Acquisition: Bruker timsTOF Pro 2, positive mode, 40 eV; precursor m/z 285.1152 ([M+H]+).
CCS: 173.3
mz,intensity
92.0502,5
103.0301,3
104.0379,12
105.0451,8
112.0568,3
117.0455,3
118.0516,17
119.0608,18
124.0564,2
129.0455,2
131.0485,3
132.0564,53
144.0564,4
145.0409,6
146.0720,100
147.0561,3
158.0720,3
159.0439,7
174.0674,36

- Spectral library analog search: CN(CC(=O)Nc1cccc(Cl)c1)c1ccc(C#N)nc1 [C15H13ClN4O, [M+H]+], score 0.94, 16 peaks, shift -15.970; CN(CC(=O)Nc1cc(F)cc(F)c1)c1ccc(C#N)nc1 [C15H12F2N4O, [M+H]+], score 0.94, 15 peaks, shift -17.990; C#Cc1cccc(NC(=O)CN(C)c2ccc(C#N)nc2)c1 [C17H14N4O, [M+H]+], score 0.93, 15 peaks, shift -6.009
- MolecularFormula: C15H13FN4O
- Sum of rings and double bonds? 11
- Notes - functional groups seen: amide, nitrile, benzene ring, pyridine, aryl fluoride
- Report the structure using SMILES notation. c1cc(F)cc(NC(=O)CN(C)c2ccc(C#N)nc2)c1
